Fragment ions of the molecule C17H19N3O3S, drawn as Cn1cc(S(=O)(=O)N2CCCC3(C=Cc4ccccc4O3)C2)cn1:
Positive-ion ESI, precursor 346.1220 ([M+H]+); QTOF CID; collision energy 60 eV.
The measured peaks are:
131.0498	1.00
107.0496	0.79
127.0549	0.61
172.0767	0.60
157.0653	0.59
115.0549	0.52
145.0073	0.49
128.0623	0.45
